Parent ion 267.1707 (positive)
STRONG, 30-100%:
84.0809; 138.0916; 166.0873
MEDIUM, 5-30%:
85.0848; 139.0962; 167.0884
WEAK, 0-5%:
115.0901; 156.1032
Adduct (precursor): [M+H-H2O]+. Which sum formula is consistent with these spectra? C14H24N2O4. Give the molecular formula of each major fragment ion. 166.0873 C9H12NO2+, 138.0916 C8H12NO+, 84.0809 C5H10N+. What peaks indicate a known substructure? 84.0809 = tetrahydropyridinium (piperidine type). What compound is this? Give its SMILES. N1(C(=O)CCNC(=O)C(C)(C)C)CCCCC1C(=O)O. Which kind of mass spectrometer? Bruker timsTOF Pro 2. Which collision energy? stepped 20/40/60 eV. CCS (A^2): 158.8.
